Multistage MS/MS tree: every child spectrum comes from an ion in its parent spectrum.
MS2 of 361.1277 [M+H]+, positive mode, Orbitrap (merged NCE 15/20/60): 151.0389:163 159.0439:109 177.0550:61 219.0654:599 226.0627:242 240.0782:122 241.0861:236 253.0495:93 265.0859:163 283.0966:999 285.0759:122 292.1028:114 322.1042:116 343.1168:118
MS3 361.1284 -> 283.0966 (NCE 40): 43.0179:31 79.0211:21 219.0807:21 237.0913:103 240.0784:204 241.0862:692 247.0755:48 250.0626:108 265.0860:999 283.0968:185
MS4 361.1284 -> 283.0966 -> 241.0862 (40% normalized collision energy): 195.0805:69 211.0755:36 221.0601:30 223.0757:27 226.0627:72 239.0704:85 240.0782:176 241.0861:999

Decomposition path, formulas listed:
C19H21O7+ -(C2H6O3)-> C17H15O4+ -(C2H2O)-> C15H13O3+
formula: C19H20O7
smiles: C12(Oc3cc(C)cc(O)c3C1=O)C(O)C=CC(CC(C)=O)C2C(=O)OC
